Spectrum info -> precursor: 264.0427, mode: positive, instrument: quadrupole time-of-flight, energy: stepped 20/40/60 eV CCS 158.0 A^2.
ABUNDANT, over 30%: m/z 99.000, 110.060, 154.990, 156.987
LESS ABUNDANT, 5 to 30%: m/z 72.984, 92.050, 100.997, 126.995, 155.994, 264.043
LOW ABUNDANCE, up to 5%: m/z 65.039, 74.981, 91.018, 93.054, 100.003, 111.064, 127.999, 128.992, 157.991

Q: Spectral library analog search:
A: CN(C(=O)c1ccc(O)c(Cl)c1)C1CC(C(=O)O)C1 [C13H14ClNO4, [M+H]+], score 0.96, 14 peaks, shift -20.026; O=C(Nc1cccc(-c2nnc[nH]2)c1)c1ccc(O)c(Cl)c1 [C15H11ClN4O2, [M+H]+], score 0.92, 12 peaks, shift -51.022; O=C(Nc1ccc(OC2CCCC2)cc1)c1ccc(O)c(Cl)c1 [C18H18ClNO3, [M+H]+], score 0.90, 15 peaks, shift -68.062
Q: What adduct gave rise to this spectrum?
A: [M+H]+
Q: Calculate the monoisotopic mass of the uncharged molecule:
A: 263.0349
Q: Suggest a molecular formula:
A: C13H10ClNO3
Q: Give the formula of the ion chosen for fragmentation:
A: C13H11ClNO3+
Q: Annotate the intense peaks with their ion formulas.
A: 154.990 C7H4ClO2+; 126.995 C6H4ClO+; 110.060 C6H8NO+; 99.000 C5H4Cl+; 92.050 C6H6N+
Q: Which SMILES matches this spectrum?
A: O=C(OCc1ccccn1)c1ccc(O)c(Cl)c1
